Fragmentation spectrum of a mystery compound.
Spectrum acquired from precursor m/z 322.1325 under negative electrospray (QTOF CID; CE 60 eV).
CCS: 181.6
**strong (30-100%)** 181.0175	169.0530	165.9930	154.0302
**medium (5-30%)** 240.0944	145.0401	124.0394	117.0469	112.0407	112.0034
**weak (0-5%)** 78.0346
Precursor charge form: [M-H]-. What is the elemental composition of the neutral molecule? C16H22ClN3O2. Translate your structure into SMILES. CC(NC(=O)C1CCC1)C(=O)Nc1cc(Cl)ccc1N(C)C. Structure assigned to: N-[5-chloro-2-(dimethylamino)phenyl]-2-(cyclobutylformamido)propanamide.
